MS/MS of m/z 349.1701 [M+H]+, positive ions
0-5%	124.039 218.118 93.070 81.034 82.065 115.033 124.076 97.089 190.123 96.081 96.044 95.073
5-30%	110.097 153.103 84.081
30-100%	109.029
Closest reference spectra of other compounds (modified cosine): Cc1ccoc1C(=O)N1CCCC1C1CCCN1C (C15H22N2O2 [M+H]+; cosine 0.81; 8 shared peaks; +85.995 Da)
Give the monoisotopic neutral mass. 348.1620
Formula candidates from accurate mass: C17H24N4O2S (+2.4 ppm), C10H24F3N6O2P (-6.4 ppm), C13H26F2O8 (+9.3 ppm); 55 CHNOPSFCl formulas within 10 ppm
Formula: C17H24N4O2S
Proposed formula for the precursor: C17H25N4O2S+
Interpreted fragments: 153.103 C8H13N2O+, 124.039 C6H6NO2+, 110.097 C7H12N+, 109.029 C6H5O2+, 84.081 C5H10N+
Notes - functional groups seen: amide, primary amine, thioether, piperidine, furan, imidazole
Best-matching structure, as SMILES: CC(N)C1CCCN(C(=O)c2ccc(CSc3nccn3C)o2)C1
Instrument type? Bruker timsTOF Pro 2
Energy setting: 40 eV
Collision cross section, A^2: 182.8
